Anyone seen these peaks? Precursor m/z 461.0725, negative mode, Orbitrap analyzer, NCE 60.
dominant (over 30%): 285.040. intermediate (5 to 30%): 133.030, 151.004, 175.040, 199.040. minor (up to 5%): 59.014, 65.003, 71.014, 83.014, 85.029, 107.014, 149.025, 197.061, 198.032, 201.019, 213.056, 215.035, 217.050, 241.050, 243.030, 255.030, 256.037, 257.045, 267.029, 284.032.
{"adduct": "[M-H]-", "formula": "C21H18O12", "smiles": "O=C(O)C1OC(Oc2cc(-c3cc(=O)c4c(O)cc(O)cc4o3)ccc2O)C(O)C(O)C1O", "name": "Luteolin 3'-o-glucuronide", "main_family": "Lamiaceae"}
